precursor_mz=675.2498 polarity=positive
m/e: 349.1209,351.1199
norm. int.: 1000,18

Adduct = [2M+Na]+
Formula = C15H22N2O4S
Instrument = Bruker timsTOF Pro 2
Collision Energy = 40 eV
Ccs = 250.7
